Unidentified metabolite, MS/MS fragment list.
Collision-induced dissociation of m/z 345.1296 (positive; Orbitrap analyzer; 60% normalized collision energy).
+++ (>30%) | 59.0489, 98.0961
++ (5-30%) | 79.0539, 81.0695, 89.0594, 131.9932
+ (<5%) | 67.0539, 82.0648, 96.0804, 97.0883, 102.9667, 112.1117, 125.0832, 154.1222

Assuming [M+H]+, subtracting the adduct gives 345.1296 - 1.0073 = 344.1223 Da for the neutral.
38 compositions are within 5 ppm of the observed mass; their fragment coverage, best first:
C15H24N2O3S2 -1.5 ppm, 100%
C9H25N6O2PS2 +1.5 ppm, 100%
C11H20F3N4O3P -0.5 ppm, 99%
Result: C15H24N2O3S2 (-1.5 ppm, RDBE 5). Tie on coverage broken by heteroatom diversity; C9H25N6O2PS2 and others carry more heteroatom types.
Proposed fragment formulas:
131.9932 C4H6NS2+, loss of C11H19NO3
112.1117 C7H14N+, loss of C8H11NO3S2
98.0961 C6H12N+, loss of C9H13NO3S2
89.0594 C4H9O2+, loss of C11H16N2OS2
81.0695 C6H9+, loss of C9H16N2O3S2
79.0539 C6H7+, loss of C9H18N2O3S2
59.0489 C3H7O+, loss of C12H18N2O2S2
Substructure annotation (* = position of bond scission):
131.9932 *Sc1nc(C)cs1
98.0961 *CC1CCN(*)CC1
89.0594 *C(COC)OC
Our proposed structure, N1(C(=O)C(COC)OC)CCC(CSc2nc(C)cs2)CC1, matches the formula C15H24N2O3S2.
